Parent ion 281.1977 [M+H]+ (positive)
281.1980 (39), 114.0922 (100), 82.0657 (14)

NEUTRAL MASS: 280.1899
FORMULA: C14H24N4O2
PRECURSOR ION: C14H25N4O2+
FRAGMENTS: 114.0922 C6H12NO+, 82.0657 C5H8N+
SMILES: COC1CC(C(=O)Nc2cn(C)nc2C(C)C)N(C)C1
NAME: (2S,4S)-4-methoxy-1-methyl-N-[1-methyl-3-(propan-2-yl)-1H-pyrazol-4-yl]pyrrolidine-2-carboxamide
INSTRUMENT: Bruker timsTOF Pro 2
COLLISION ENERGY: 20 eV
CCS: 167.8
